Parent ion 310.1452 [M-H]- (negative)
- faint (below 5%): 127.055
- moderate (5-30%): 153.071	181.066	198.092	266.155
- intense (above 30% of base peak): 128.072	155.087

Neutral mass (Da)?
311.1521
Composition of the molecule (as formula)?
C19H21NO3
PRECURSOR_FORMULA:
C19H20NO3-
Fragment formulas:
266.155 C18H20NO-, 198.092 C13H12NO-, 181.066 C13H9O-, 155.087 C12H11-, 153.071 C12H9-, 128.072 C6H10NO2-
Precursor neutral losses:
CO2 (carbon dioxide) to 266.155
Putative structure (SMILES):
O=C(O)C1CCCN(C(=O)CCc2ccc3ccccc3c2)C1
MS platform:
Bruker timsTOF Pro 2
Which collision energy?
40 eV
Collision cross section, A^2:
188.7
